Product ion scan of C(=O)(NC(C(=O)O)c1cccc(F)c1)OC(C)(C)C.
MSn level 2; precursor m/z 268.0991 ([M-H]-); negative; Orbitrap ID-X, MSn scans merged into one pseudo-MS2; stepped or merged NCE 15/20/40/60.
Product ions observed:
|m/z (Th)|Relative intensity|Annotation|
|:---|:---|:---|
|41.9983|32|CNO-|
|74.0036|22||
|75.0239|35|C6H3-|
|95.0302|36|C6H4F-|
|100.0193|65|C7H2N-|
|122.0410|29|C7H5FN-|
|150.0357|100|C8H5FNO-|
|224.1090|46|C12H15FNO2-|
